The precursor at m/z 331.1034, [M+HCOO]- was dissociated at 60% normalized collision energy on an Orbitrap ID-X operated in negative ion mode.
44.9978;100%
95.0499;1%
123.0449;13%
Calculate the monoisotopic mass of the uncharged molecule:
286.1053
Possible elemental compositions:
C13H18O7 (-0.2 ppm), C12H13F3N4O (+3.7 ppm), C12H16F2N4S (-4.1 ppm), C14H14N4O3 (-4.9 ppm); 18 CHNOPSFCl formulas within 5 ppm
Which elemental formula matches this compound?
C13H18O7
What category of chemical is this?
Organic oxygen compounds > Organooxygen compounds > Carbohydrates and carbohydrate conjugates
Groups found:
alcohol, glycoside, benzene ring
Which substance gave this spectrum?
Gastrodin
Q: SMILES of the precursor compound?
OCc1ccc(OC2OC(CO)C(O)C(O)C2O)cc1
Reported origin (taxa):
Gastrodia elata, Gymnadenia conopsea, Anoectochilus formosanus, Anoectochilus koshunensis
